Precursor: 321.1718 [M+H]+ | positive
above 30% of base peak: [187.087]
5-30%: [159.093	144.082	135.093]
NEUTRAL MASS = 320.1637
FORMULA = C19H20N4O
SMILES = Cc1cc(C(=O)NC2CCCc3c2cnn3C)c2ccccc2n1
NAME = 2-methyl-N-(1-methyl-4,5,6,7-tetrahydro-1H-indazol-4-yl)quinoline-4-carboxamide
INSTRUMENT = Bruker timsTOF Pro 2
COLLISION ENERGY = 40 eV
CCS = 184.8
